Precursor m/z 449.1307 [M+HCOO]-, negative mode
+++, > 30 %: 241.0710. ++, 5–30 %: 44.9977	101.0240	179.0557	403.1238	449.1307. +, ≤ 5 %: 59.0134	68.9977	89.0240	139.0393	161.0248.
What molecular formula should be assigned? C17H24O11. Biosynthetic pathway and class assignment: Terpenoids > Monoterpenoids > Iridoids monoterpenoids. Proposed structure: COC(=O)C1=COC(OC2OC(CO)C(O)C(O)C2O)C2C(CO)=CC(O)C12. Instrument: Orbitrap ID-X. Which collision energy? NCE 15/20/60 merged.
